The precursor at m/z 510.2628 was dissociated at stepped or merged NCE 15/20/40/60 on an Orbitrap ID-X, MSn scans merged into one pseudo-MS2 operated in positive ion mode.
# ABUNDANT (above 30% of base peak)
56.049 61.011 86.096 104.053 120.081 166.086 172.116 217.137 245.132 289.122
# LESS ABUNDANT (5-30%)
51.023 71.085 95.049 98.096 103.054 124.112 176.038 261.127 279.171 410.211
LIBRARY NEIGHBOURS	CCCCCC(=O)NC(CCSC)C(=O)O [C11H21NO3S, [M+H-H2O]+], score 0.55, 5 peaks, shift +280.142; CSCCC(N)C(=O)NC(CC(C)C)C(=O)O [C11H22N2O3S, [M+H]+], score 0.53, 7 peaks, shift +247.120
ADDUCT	[M+H]+
NEUTRAL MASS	509.2560
CANDIDATE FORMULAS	C20H40ClN7O4S (+0.8 ppm), C25H39N3O6S (-0.9 ppm), C20H38Cl2FN9O (-1.0 ppm), C27H40ClNO6 (+2.2 ppm), C16H38F2N7O7P (+3.3 ppm); 107 CHNOPSFCl formulas within 5 ppm
FORMULA	C25H39N3O6S
PRECURSOR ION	C25H40N3O6S+
FRAGMENTS	245.132 C11H21N2O2S+; 217.137 C10H21N2OS+; 172.116 C9H18NS+; 120.081 C8H10N+; 104.053 C4H10NS+; 86.096 C5H12N+; 61.011 C2H5S+; 56.049 C3H6N+
DIAGNOSTIC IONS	120.081 = phenylalanine immonium, 86.096 = leucine/isoleucine immonium
SMILES	c1(CC(NC(=O)C(CC(C)C)NC(=O)C(CCSC)NC(=O)OC(C)(C)C)C(=O)O)ccccc1
NAME	Boc-Met-Leu-Phe-OH
